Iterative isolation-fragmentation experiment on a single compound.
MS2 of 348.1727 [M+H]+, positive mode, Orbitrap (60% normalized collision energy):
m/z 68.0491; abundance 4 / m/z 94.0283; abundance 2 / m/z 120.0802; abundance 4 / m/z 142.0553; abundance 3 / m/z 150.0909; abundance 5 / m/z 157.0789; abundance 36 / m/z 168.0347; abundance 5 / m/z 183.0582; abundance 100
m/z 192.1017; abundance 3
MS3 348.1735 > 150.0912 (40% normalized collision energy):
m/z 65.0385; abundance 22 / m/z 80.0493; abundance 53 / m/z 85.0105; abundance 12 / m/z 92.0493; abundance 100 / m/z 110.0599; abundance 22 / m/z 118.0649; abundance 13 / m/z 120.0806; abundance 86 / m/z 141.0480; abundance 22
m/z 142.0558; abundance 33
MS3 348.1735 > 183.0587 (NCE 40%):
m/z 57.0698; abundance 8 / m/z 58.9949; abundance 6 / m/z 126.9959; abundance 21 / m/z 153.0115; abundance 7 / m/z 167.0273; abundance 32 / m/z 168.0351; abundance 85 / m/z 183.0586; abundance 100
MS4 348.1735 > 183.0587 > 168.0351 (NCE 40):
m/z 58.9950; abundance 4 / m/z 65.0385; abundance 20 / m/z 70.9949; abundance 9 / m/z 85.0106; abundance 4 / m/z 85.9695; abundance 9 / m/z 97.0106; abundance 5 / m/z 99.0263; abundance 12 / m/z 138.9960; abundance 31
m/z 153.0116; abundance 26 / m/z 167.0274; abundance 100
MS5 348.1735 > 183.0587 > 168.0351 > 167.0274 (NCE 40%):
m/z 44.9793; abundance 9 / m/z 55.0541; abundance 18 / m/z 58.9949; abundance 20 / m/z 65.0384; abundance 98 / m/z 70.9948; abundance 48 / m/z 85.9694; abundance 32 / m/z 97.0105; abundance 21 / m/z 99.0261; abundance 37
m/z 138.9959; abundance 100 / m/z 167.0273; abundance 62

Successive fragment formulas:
C18H26N3O2S+ -(C9H14N2OS)-> C9H12NO+
C18H26N3O2S+ -(C10H15NO)-> C8H11N2OS+ -(CH3)-> C7H8N2OS+ -(H)-> C7H7N2OS+
Q: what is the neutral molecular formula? C18H25N3O2S
Suggested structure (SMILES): CC(C)(C)c1csc(NC(=O)CC2(n3cccc3)CCOCC2)n1
